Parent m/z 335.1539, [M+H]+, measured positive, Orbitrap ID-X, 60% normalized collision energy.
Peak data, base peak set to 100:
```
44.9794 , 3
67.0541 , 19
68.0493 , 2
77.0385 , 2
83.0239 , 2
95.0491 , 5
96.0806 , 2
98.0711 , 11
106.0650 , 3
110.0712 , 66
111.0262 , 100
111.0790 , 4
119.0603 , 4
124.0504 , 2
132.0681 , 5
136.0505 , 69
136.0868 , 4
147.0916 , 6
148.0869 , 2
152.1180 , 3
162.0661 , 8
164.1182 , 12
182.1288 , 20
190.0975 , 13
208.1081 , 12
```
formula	C16H22N4O2S
smiles	CC(NC(=O)Nc1cc(C2CCCOC2)nn1C)c1cccs1
